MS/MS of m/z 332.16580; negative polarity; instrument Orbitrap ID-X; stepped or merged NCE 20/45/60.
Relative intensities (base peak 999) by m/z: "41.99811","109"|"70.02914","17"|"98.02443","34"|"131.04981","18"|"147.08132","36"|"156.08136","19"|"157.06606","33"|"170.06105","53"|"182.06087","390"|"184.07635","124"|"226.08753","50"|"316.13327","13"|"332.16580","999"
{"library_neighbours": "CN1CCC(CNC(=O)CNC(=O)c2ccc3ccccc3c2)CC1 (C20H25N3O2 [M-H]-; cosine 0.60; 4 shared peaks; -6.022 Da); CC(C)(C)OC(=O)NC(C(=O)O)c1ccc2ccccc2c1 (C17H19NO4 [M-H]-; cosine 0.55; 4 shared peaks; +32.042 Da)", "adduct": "[M-H]-", "candidate_formulas": "C22H23NO2 (+0.6 ppm), C14H24F5NO2 (+1.1 ppm), C16H29Cl2N3 (-2.3 ppm), C14H27N3O4S (+2.5 ppm); 16 CHNOPSFCl formulas within 5 ppm", "formula": "C22H23NO2", "smiles": "CC(O)(CCc1ccccc1)CNC(=O)c1cccc2ccccc12"}
